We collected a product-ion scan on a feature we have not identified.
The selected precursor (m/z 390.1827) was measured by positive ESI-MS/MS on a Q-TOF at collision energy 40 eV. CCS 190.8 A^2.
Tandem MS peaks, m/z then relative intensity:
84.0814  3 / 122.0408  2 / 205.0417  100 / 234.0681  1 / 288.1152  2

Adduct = [M+H]+
Neutral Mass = 389.1751
Precursor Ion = C20H25FN3O4+
Formula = C20H24FN3O4
Rdbe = 10
Smiles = O=C(c1nn(-c2ccccc2F)cc1O)N1CCC(OCC2CCCO2)CC1
